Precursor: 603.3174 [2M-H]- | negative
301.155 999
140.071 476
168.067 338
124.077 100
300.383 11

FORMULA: C17H22N2O3
FRAGMENTS: 301.155 C17H21N2O3-, 168.067 C8H10NO3-, 140.071 C7H10NO2-
GROUPS: carboxylic acid, amide, tertiary amine, benzene ring, piperidine
SMILES: c1cccc2c1CCCN2C(=O)CN1CCCC(C(=O)O)C1
INSTRUMENT: Bruker timsTOF Pro 2
COLLISION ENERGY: 40 eV
CCS: 243.2
